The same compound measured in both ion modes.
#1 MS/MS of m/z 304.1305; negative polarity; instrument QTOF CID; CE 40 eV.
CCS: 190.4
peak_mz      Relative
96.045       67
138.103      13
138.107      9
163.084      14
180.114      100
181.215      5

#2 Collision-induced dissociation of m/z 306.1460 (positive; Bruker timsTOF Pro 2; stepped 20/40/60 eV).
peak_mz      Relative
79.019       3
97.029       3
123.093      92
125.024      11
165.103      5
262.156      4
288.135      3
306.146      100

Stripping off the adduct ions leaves 305.1378 from 304.1305 as [M-H]-, 305.1387 from 306.1460 as [M+H]+.
Formula: C15H19N3O4
Fragments: from the [M-H]- precursor, 180.114 C9H14N3O-, 138.103 C7H12N3-, 96.045 C5H6NO-
Smiles: C(CC(=O)NCc1ccc(C(=O)O)o1)c1c(C)nn(C)c1C
